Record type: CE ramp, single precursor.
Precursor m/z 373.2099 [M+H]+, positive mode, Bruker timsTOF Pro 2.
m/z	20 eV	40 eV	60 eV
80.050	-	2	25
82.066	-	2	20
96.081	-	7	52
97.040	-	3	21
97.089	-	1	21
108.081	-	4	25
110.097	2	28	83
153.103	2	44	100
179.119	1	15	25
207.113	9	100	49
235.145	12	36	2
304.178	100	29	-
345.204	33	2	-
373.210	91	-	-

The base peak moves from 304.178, C15H22N5O2+, at the lowest energy to 153.103, C8H13N2O+, at the highest.
- Top-ranked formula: C17H24N8O2
- What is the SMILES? O=C(CCn1ccnn1)N1CC2CCCN(C(=O)CCn3ccnn3)C2C1
